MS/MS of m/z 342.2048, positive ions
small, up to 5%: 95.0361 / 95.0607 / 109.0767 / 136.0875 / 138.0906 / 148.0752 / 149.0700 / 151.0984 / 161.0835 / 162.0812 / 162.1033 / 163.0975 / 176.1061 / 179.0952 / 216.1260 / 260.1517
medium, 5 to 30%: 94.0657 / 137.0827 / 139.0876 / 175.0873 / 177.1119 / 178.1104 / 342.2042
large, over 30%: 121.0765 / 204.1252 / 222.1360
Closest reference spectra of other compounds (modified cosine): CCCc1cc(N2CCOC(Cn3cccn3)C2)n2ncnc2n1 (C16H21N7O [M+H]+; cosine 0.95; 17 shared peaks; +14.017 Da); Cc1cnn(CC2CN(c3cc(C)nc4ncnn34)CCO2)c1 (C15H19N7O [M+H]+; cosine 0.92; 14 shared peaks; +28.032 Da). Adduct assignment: [M+H]+. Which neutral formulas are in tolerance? C16H28ClN5O (-2.1 ppm), C17H23N7O (+3.3 ppm), C16H30F3NOS (-7.3 ppm), C11H28ClN7O3 (+9.7 ppm); 31 CHNOPSFCl formulas within 10 ppm. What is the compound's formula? C17H23N7O. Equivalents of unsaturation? 10. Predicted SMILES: CCCc1cc(N2CCOC(Cn3cc(C)cn3)C2)n2ncnc2n1. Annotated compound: 2-[(4-methyl-1H-pyrazol-1-yl)methyl]-4-{5-propyl-[1,2,4]triazolo[1,5-a]pyrimidin-7-yl}morpholine. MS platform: Bruker timsTOF Pro 2. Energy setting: 40 eV. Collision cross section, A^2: 181.3.
